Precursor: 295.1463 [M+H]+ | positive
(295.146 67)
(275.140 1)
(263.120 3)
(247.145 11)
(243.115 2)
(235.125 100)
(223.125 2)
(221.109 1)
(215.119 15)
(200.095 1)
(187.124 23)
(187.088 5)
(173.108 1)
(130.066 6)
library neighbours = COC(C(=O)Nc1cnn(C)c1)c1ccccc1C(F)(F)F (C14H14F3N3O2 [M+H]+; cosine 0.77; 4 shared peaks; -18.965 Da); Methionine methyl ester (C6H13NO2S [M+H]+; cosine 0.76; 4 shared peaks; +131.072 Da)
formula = C15H19FN2O3
fragments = 235.125 C13H16FN2O+
groups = amide; methoxy; benzene ring
smiles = COCC(=O)N1CCc2c(NC(=O)C(C)(C)F)cccc21
instrument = Bruker timsTOF Pro 2
collision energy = 20 eV
ccs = 170.0
